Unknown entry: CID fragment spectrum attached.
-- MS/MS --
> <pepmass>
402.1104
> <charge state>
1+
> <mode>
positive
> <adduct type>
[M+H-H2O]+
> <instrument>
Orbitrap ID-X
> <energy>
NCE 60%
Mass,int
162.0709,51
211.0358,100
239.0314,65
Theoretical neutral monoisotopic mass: 419.1137. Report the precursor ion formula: C20H21FN3OS2+. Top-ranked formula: C20H22FN3O2S2. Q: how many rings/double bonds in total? 11. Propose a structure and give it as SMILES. C(C)N(CC)c1nc2sc(C(=O)N3CCC(O)(c4ccc(F)cc4)C3)cc2s1.
